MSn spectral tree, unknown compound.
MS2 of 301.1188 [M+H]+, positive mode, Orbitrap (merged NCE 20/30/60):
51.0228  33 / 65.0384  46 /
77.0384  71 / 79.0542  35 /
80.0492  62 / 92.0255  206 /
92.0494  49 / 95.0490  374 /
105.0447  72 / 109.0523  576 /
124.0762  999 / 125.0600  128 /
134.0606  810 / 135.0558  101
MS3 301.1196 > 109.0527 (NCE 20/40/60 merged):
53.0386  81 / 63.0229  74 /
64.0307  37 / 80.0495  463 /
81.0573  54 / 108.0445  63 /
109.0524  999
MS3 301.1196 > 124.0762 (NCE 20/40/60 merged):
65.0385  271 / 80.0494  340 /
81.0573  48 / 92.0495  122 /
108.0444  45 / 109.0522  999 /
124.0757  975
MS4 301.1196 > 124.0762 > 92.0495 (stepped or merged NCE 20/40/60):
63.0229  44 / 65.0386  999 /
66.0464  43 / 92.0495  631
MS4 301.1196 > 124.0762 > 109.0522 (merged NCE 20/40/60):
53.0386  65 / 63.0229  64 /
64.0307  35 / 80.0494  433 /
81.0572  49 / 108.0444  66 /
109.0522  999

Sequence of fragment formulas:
C16H17N2O4+ -(C10H10NO3)-> C6H7NO+
C16H17N2O4+ -(C9H7NO3)-> C7H10NO+ -(CH4O)-> C6H6N+
C16H17N2O4+ -(C9H7NO3)-> C7H10NO+ -(CH3)-> C6H7NO+
What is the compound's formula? C16H16N2O4. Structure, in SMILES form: COc1ccc(C=NOC(=O)Nc2ccccc2OC)cc1.
